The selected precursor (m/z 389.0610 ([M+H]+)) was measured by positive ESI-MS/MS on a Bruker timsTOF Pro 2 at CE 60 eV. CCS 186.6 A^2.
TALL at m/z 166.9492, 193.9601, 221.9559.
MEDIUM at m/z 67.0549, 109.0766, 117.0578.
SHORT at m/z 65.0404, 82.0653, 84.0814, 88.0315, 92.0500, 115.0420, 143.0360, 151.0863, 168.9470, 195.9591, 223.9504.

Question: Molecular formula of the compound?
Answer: C17H17BrN4O2
Question: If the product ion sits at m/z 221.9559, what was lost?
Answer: C8H13N3O
Question: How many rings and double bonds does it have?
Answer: 11
Question: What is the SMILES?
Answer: Cc1nc(C2(NC(=O)c3cc4ccc(Br)cc4[nH]3)CCCC2)no1
Question: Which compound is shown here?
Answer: 6-bromo-N-[1-(5-methyl-1,2,4-oxadiazol-3-yl)cyclopentyl]-1H-indole-2-carboxamide
